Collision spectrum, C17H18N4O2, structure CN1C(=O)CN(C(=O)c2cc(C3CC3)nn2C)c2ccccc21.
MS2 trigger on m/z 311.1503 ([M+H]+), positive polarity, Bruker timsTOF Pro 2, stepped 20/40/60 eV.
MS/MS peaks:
strong (>30%): 149.0719 161.0718 311.1508
medium (5-30%): 80.0501 92.0501 133.0769
weak (<5%): 94.0656 118.0603 135.0927
